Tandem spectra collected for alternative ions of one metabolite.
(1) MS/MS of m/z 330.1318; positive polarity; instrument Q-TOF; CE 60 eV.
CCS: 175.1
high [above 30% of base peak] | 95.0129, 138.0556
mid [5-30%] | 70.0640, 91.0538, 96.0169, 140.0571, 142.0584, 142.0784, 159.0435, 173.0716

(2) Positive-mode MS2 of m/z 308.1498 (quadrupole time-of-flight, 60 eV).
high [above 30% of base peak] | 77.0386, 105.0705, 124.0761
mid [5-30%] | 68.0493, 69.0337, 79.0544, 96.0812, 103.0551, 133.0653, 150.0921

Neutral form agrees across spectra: 307.1426 from 330.1318 as [M+Na]+; 307.1425 from 308.1498 as [M+H]+.
Formula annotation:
C16H21NO5
Fragment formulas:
from the [M+H]+ precursor, 133.0653 C9H9O+; 124.0761 C7H10NO+; 105.0705 C8H9+; 96.0812 C6H10N+; 77.0386 C6H5+
Connectivity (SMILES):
c1cccc(OCC(C)(NC(=O)C2CCOC2)C(=O)OC)c1
